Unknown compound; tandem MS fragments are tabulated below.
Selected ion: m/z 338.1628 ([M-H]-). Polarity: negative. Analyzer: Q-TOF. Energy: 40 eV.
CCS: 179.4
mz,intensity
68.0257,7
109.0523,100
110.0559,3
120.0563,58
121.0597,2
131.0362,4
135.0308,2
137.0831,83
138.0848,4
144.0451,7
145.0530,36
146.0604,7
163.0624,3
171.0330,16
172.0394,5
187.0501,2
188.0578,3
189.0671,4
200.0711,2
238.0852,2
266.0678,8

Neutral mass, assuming [M-H]-: 338.1628 + 1.0073 = 339.1701 Da.
Elemental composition C18H21N5O2 (+1.6 ppm, RDBE 11), picked from 33 formulas within 10 ppm.
Product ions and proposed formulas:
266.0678 C13H8N5O2-, loss of C5H12
146.0604 C9H8NO-, loss of C9H12N4O
145.0530 C7H5N4-, loss of C11H15NO2
144.0451 C9H6NO-, loss of C9H14N4O
137.0831 C6H9N4-, loss of C12H11NO2
120.0563 C6H6N3-, loss of C12H14N2O2
109.0523 C4H5N4-, loss of C14H15NO2
These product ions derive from C(=O)(Cc1c[nH]c2cccc(OCC)c12)NC1(c2nnc[nH]2)CCC1, molecular formula C18H21N5O2.
Remember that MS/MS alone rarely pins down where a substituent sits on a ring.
